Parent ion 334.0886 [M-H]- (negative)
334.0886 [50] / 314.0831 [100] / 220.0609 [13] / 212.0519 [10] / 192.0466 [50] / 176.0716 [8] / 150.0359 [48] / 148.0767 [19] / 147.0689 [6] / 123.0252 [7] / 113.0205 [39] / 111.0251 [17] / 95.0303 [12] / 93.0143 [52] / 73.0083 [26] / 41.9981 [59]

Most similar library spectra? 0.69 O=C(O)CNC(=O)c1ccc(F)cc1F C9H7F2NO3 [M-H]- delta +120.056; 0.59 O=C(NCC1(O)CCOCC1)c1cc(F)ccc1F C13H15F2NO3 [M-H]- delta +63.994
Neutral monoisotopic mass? 335.0969
State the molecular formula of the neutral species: C17H15F2NO4
What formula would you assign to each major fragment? 314.0831 C17H13FNO4-, 192.0466 C10H7FNO2-, 150.0359 C8H5FNO-, 93.0143 C6H2F-, 41.9981 CNO-
Any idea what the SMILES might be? c1c(F)ccc(C(=O)NCC(C)(O)c2ccc3c(c2)OCO3)c1F
MS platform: Orbitrap ID-X, MSn scans merged into one pseudo-MS2
CE: NCE 20/30/40/60 merged
